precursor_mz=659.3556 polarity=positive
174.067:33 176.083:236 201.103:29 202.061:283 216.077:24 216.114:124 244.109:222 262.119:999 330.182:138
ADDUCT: [2M+H]+
FORMULA: C18H23N3O3
FRAGMENTS: 330.182 C18H24N3O3+; 262.119 C13H16N3O3+; 244.109 C13H14N3O2+; 216.114 C12H14N3O+; 202.061 C10H8N3O2+; 176.083 C9H10N3O+; 174.067 C9H8N3O+
SMILES: CCC(OC1CCCC1)C(=O)Nc1cccc(-c2nnc(C)o2)c1
NAME: 2-(cyclopentyloxy)-N-[3-(5-methyl-1,3,4-oxadiazol-2-yl)phenyl]butanamide
INSTRUMENT: Bruker timsTOF Pro 2
COLLISION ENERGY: 60 eV
CCS: 259.5
